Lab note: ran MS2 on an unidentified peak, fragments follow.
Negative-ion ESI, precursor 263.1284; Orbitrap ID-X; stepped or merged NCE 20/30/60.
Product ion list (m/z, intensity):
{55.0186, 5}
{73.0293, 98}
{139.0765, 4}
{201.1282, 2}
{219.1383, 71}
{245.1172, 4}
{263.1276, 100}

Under [M-H]-, neutral M equals 263.1284 + 1.0073 = 264.1357 Da.
My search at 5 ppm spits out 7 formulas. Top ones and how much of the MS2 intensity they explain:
C10H21ClN4O2 +1.4 ppm, 99%
C15H20O4 -1.8 ppm, 100%
C9H21N4O3P +2.1 ppm, 99%
C8H17FN6O3 +4.0 ppm, 58%
C8H20N6O2S -4.4 ppm, 99%
Result: C15H20O4 (-1.8 ppm, RDBE 6). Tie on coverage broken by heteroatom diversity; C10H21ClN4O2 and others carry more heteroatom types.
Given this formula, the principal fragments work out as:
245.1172 C15H17O3-, loss of water (H2O)
219.1383 C14H19O2-, loss of carbon dioxide (CO2)
73.0293 C3H5O2-, loss of C12H14O2
55.0186 C3H3O-, loss of C12H16O3
Best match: CC1=CC2OC(=O)C(C)C2CCC(C(=O)O)=CCC1 [C15H20O4]
